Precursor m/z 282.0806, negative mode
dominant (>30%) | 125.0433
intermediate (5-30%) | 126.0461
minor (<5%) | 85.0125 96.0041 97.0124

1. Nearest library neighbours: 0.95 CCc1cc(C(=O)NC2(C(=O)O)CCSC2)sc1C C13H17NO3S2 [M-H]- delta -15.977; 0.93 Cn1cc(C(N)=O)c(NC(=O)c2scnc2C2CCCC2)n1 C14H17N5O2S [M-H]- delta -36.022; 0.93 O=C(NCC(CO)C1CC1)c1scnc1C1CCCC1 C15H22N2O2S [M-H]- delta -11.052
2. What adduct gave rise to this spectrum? [M-H]-
3. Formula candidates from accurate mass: C13H17NO4S (+0.2 ppm), C13H15ClFN3O (-3.1 ppm), C14H10FN5O (+3.3 ppm), C14H13N5S (-4.6 ppm), C9H13N7O2S (+9.7 ppm); 29 CHNOPSFCl formulas within 10 ppm
4. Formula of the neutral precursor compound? C13H17NO4S
5. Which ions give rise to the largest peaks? 125.0433 C7H9S-
6. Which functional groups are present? carboxylic acid; amide; morpholine; thiophene
7. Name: 4-(4-ethyl-5-methylthiophene-2-carbonyl)morpholine-3-carboxylic acid
8. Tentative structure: CCc1cc(C(=O)N2CCOCC2C(=O)O)sc1C
9. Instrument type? Bruker timsTOF Pro 2
10. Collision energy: 40 eV
11. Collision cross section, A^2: 169.2
